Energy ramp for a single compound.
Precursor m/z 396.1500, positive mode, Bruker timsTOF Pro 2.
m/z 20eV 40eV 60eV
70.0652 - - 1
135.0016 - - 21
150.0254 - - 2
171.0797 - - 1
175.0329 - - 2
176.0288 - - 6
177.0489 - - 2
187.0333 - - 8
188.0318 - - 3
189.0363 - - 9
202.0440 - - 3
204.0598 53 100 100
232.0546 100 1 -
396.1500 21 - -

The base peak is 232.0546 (C11H10N3OS+) when the collision energy is low and 204.0598 (C10H10N3S+) when it is high.
Adduct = [M+H]+
Fragments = 232.0546 C11H10N3OS+, 204.0598 C10H10N3S+, 135.0016 C6H3N2S+
Formula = C20H21N5O2S
Smiles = CC(=O)Nc1ccc(C)c(NC(=O)C2CCCN2c2ncnc3sccc23)c1
